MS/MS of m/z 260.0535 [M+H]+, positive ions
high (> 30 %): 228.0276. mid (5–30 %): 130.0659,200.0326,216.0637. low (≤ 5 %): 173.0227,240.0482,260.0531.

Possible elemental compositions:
C11H8F3NO3 (+2.3 ppm), C9H13N3O2S2 (+5.0 ppm), C13H9NO5 (-7.1 ppm); 26 CHNOPSFCl formulas within 10 ppm
Which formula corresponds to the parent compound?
C11H8F3NO3
For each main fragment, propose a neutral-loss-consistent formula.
228.0276 C10H5F3NO2+; 216.0637 C10H9F3NO+; 200.0326 C9H5F3NO+
Precursor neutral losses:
CH4O (methanol) to 228.0276; CO2 (carbon dioxide) to 216.0637
Write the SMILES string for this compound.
COC(=O)c1cc2c(OC(F)(F)F)cccc2[nH]1
What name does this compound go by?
methyl 4-(trifluoromethoxy)-1H-indole-2-carboxylate
MS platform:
Bruker timsTOF Pro 2
CE:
20 eV
CCS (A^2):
150.1
